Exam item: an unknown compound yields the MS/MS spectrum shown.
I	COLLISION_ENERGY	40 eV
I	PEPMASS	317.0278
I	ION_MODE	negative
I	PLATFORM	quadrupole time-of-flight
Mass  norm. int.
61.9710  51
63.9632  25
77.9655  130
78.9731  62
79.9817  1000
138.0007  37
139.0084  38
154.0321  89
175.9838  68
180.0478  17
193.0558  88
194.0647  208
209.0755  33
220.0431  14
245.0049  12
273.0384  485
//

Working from [M-H]-: M = 317.0278 + 1.0073 = 318.0351 Da.
Filtering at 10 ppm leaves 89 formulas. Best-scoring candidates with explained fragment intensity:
C10H12FN4O3PS -0.3 ppm, 100%
C11H12ClFN4O2S -0.9 ppm, 99%
C11H14N2O5S2 +2.1 ppm, 100%
C13H11N4O2PS +3.3 ppm, 99%
Rather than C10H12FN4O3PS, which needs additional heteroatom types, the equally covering C11H14N2O5S2 is selected (+2.1 ppm, RDBE 6).
Fragment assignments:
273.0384 C10H13N2O3S2-, loss of carbon dioxide (CO2)
194.0647 C10H12NOS-, loss of CHNO4S
154.0321 C7H8NOS-, loss of C4H5NO4S
79.9817 H2NO2S-, loss of C11H11NO3S
77.9655 NO2S-, loss of C11H13NO3S
Q: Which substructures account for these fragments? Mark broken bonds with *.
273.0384 *C1CCCN1C(=O)c1cc(S(N)(=O)=O)c(C)s1
194.0647 *c1cc(C(=O)N2CCCC2*)sc1C
79.9817 *S(N)(=O)=O
77.9655 *S(N)(=O)=O
The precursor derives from 1-(5-methyl-4-sulfamoylthiophene-2-carbonyl)pyrrolidine-2-carboxylic acid (C11H14N2O5S2), SMILES Cc1sc(C(=O)N2CCCC2C(=O)O)cc1S(N)(=O)=O.
